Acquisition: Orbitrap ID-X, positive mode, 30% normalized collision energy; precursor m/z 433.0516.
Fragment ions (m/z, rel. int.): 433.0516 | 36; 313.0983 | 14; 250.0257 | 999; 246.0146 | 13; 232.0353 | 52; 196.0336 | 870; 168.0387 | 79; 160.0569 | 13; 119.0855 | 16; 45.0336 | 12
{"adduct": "[M+H]+", "formula": "C14H14ClF5N4O2S", "fragments": "250.0257 C8H7F3N3OS+; 232.0353 C8H8F2N3OS+; 196.0336 C7H9ClF2NO+; 168.0387 C6H9ClF2N+", "rdbe": "7", "smiles": "COCc1nn2c(CN3CC(CC(F)(F)Cl)CC3=O)c(C(F)(F)F)nc2s1", "name": "Padsevonil"}
